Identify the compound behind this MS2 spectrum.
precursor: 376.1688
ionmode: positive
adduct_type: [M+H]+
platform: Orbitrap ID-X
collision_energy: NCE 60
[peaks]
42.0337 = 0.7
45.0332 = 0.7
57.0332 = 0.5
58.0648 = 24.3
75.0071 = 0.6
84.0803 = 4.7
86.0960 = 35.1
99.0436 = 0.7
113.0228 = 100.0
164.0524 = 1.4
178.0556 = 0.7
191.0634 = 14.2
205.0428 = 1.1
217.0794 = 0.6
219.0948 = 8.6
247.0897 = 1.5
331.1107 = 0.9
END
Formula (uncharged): C19H25N3O3S
Structure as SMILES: Cc1cc(C)c2nc(N(CCCN(C)C)C(=O)C3=COCCO3)sc2c1
